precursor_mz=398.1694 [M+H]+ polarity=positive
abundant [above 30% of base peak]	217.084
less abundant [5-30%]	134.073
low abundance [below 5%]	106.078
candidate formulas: C20H26F2NO3P (+0.7 ppm), C16H24ClN7O3 (-2.0 ppm), C19H22F3N3O3 (+2.0 ppm), C20H29FNO2PS (-4.9 ppm); 109 CHNOPSFCl formulas within 10 ppm
formula: C19H22F3N3O3
precursor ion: C19H23F3N3O3+
smiles: Cc1cc(CN(C)C(=O)c2nc(C)c(C)[nH]c2=O)cc(C)c1OCC(F)(F)F
instrument: Bruker timsTOF Pro 2
collision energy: 40 eV
ccs: 190.9
